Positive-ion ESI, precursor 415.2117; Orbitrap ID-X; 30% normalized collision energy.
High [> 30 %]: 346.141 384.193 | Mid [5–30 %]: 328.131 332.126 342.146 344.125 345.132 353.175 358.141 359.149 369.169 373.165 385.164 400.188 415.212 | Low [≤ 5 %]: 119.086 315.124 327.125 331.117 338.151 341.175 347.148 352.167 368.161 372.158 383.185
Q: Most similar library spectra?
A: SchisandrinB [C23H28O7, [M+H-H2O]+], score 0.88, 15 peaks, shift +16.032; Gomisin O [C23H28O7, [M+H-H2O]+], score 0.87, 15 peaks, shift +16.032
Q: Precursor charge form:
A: [M+H-H2O]+
Q: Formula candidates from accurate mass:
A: C24H32O7 (+0.4 ppm), C21H32F3N2O2P (-0.8 ppm), C10H26F6N10O2 (+1.3 ppm), C23H27F3N4O (+3.0 ppm); 65 CHNOPSFCl formulas within 5 ppm
Q: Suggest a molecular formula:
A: C24H32O7
Q: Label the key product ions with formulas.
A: 384.193 C23H28O5+, 369.169 C22H25O5+, 346.141 C19H22O6+
